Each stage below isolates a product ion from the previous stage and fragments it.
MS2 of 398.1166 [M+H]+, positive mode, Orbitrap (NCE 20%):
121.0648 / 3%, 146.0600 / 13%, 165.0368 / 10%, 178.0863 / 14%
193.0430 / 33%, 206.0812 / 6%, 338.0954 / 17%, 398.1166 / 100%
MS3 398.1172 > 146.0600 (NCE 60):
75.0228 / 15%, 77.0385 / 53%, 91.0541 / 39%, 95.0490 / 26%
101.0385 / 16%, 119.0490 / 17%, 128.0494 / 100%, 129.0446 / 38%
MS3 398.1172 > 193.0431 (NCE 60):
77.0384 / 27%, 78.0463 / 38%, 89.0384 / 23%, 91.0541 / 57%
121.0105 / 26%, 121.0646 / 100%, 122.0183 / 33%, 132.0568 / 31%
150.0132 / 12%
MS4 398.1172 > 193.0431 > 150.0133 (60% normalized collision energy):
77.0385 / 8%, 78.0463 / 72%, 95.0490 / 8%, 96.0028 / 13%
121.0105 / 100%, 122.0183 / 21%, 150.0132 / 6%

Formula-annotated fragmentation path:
C20H20N3O4S+ -(C11H12N2O3S)-> C9H8NO+
C20H20N3O4S+ -(C11H11NO3)-> C9H9N2OS+ -(CH3N2)-> C8H6OS+
FORMULA: C20H19N3O4S
SMILES: COC(=O)C(Cc1ccccc1)NC(=O)c1snnc1-c1ccc(OC)cc1
